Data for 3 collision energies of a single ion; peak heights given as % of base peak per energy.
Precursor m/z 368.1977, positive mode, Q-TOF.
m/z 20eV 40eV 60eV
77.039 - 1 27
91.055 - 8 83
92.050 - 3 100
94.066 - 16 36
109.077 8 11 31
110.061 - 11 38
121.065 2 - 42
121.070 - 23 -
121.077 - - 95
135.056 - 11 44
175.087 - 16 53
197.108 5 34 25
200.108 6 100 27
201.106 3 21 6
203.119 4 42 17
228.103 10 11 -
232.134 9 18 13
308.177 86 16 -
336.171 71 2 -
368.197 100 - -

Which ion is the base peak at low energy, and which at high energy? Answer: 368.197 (C21H26N3O3+) and 92.050 (C6H6N+), respectively.
Adduct: [M+H]+
Fragments: 336.171 C20H22N3O2+, 308.177 C19H22N3O+, 232.134 C14H18NO2+, 228.103 C14H14NO2+, 203.119 C12H15N2O+, 200.108 C13H14NO+, 197.108 C13H13N2+, 175.087 C10H11N2O+
Formula: C21H25N3O3
Smiles: COC(C(=O)N1CCCC(C(=O)Nc2cccc(C)n2)C1)c1ccccc1
